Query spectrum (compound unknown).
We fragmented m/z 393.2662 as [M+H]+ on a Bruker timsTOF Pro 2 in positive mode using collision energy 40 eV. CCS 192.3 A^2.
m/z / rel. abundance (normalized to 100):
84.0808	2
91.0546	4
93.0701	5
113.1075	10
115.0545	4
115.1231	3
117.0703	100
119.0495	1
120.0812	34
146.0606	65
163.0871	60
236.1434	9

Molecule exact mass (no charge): 392.2576. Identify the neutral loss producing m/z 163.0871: C15H22N2. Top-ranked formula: C24H32N4O. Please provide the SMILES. CCN1CCN(Cc2ccc(CNC(=O)NC3CCc4ccccc43)cc2)CC1.
